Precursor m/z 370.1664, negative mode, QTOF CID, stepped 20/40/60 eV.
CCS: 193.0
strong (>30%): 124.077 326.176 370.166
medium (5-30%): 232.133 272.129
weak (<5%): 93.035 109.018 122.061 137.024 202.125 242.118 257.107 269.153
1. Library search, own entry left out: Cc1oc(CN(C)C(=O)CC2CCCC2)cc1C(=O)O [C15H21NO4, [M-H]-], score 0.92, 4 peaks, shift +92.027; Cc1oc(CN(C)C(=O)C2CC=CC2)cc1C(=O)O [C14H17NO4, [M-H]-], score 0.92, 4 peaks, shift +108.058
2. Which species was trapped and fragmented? [M-H]-
3. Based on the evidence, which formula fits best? C21H25NO5
4. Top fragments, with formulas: 326.176 C20H24NO3-, 272.129 C16H18NO3-, 232.133 C14H18NO2-, 124.077 C7H10NO-, 93.035 C6H5O-
5. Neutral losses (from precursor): CO2 (carbon dioxide) to 326.176
6. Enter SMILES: Cc1ccc(C2OCCCC2C(=O)N(C)Cc2cc(C(=O)O)c(C)o2)cc1
7. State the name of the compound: 2-methyl-5-({N-methyl-1-[2-(4-methylphenyl)oxan-3-yl]formamido}methyl)furan-3-carboxylic acid
